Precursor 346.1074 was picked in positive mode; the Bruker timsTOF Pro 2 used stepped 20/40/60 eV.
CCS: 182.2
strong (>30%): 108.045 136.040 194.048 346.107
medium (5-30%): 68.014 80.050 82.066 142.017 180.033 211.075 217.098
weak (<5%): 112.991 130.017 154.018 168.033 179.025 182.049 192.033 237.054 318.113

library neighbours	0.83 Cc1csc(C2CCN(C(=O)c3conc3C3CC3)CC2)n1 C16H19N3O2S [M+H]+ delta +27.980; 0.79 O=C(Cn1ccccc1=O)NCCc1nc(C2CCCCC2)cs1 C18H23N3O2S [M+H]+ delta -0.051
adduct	[M+H]+
candidate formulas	C16H16ClN5O2 (+2.5 ppm), C16H24ClNOS2 (+3.9 ppm), C11H16ClF4N5O (+6.3 ppm); 79 CHNOPSFCl formulas within 10 ppm
formula	C16H16ClN5O2
fragments	194.048 C9H9ClN3+; 136.040 C7H6NO2+; 108.045 C6H6NO+; 80.050 C5H6N+; 68.014 C3H2NO+
groups	amide; piperazine; pyrrolidine; pyrimidine; aryl chloride
smiles	O=C(c1conc1C1CC1)N1CC2CC1CN2c1ncc(Cl)cn1
